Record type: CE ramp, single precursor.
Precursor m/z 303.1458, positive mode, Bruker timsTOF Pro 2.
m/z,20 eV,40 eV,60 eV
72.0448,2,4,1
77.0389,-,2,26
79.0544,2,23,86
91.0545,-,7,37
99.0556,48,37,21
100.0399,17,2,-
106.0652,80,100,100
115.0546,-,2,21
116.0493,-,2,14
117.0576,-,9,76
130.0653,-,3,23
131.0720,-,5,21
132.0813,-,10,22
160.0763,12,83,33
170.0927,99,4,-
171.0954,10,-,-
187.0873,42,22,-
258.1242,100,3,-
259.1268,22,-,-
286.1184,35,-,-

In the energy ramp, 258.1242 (C14H16N3O2+) starts as the base peak and 106.0652 (C7H8N+) ends as it.
1. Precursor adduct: [M+H]+
2. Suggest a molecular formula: C15H18N4O3
3. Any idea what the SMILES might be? Cc1cc(NC(=O)CN(C)C(=O)C(N)c2ccccc2)no1
